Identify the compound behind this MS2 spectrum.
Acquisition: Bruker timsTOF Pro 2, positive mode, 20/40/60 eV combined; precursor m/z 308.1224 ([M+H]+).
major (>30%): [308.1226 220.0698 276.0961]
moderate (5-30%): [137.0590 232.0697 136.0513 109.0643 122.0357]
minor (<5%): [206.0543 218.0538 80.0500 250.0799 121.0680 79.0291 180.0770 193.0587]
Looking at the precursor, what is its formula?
C12H17F3N3O3+
Note: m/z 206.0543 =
C7H7F3N3O+
Loss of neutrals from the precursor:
CH4O (methanol) to 276.0961, C4H8O2 (C4H8O2) to 220.0698
Anyone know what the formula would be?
C12H16F3N3O3
Calc. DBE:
5
Which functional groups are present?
methoxy; aniline nitrogen; morpholine; trifluoromethyl
Library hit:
2-(methoxymethyl)-4-[6-(2,2,2-trifluoroethoxy)pyridazin-3-yl]morpholine
Best-matching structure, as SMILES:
COCC1CN(c2ccc(OCC(F)(F)F)nn2)CCO1
